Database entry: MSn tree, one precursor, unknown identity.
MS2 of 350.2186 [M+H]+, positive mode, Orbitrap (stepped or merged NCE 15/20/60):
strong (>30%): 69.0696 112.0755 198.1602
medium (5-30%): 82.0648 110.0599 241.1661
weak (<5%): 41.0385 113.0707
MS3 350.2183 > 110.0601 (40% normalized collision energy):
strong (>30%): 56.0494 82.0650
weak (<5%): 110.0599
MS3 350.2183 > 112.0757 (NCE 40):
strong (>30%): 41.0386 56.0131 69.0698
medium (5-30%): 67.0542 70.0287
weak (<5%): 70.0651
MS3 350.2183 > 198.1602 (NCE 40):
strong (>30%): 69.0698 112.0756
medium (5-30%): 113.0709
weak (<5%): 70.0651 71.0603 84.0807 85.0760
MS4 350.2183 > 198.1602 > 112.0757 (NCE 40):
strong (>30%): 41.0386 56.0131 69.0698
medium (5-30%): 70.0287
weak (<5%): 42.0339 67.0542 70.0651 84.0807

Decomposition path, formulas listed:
C17H28N5O3+ -(C11H20N4O2)-> C6H8NO+
C17H28N5O3+ -(C11H18N4O2)-> C6H10NO+
C17H28N5O3+ -(C7H8N2O2)-> C10H20N3O+ -(C4H10N2)-> C6H10NO+
Q: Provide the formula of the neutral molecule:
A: C17H27N5O3
Q: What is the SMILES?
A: CCc1ncc(CNC(=O)N2CCN(C(=O)N3CCCCC3)CC2)o1
